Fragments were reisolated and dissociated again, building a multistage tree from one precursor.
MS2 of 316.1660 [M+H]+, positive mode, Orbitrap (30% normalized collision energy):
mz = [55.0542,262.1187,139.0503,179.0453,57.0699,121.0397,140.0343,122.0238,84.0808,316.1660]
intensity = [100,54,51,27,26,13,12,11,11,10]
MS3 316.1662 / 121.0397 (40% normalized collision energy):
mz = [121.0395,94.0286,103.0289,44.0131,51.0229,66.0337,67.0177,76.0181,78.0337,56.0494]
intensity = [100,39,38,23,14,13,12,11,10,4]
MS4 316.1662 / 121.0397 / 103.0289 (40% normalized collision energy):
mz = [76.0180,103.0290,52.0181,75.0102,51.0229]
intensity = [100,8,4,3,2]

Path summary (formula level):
C17H22N3O3+, minus C11H17NO2 gives C6H5N2O+, minus H2O gives C6H3N2+
1. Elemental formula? C17H21N3O3
2. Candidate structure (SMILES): CC(C)(C)c1cc(NC(=O)c2ccnc(OCC3CC3)c2)on1
